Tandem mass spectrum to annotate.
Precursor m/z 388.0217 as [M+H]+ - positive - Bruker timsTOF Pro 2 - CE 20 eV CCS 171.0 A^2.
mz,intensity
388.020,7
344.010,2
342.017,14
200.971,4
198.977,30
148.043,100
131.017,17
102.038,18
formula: C15H18BrNO4S
groups: carboxylic acid; amide; methoxy; thioether; benzene ring; aryl bromide
smiles: COc1ccc(CCC(=O)NC2(C(=O)O)CCSC2)cc1Br
name: 3-[3-(3-bromo-4-methoxyphenyl)propanamido]thiolane-3-carboxylic acid
